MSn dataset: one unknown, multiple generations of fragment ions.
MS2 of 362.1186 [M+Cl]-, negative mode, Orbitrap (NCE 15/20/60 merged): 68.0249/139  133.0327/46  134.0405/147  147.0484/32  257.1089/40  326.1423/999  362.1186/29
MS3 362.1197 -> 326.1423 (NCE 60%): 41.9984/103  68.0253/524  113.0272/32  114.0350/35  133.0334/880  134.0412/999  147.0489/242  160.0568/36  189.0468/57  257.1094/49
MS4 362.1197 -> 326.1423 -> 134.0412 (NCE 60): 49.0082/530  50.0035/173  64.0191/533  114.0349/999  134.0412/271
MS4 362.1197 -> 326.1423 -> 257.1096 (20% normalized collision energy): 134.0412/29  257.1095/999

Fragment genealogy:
C17H18ClFN5O- -(ClH)-> C17H17FN5O- -(C9H12N4O)-> C8H5FN-
C17H18ClFN5O- -(ClH)-> C17H17FN5O- -(C2H3N3)-> C15H14FN2O-
1. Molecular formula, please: C17H18FN5O
2. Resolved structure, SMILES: C(=O)(c1cc2cc(F)ccc2[nH]1)N1CCCC(Cn2ccnn2)C1
